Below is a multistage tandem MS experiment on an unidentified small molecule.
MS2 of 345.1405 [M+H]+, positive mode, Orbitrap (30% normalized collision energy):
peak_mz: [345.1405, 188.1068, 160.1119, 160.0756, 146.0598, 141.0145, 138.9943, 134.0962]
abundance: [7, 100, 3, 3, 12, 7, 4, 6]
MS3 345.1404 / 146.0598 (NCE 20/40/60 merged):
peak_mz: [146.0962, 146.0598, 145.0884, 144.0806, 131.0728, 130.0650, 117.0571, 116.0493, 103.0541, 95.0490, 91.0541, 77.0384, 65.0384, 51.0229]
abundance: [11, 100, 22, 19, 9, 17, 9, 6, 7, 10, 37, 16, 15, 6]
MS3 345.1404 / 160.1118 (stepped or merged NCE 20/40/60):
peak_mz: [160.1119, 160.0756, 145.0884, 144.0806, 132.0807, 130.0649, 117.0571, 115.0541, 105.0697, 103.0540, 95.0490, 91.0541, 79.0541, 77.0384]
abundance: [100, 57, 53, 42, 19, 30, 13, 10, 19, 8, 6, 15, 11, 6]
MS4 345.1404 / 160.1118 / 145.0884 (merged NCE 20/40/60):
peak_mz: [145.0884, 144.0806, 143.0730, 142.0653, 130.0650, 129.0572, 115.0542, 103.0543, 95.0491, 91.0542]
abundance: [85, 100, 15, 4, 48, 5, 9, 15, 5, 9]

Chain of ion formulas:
C19H19F2N2O2+, minus C10H11F2NO gives C9H8NO+
C19H19F2N2O2+, minus C8H5F2NO2 gives C11H14N+, minus CH3 gives C10H11N+
FORMULA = C19H18F2N2O2
SMILES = Cc1ccc(N2CCC(NC(=O)c3cc(F)cc(F)c3)C2=O)cc1C
